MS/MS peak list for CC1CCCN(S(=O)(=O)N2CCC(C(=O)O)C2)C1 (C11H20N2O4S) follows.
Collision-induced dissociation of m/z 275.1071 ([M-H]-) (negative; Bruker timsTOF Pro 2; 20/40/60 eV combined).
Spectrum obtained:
strong (>30%): 231.118 [C10H19N2O2S-] 275.108 [C11H19N2O4S-]
medium (5-30%): 91.981 [CH2NO2S-] 177.071 [C6H13N2O2S-]
weak (<5%): 162.059 [C6H12NO2S-]
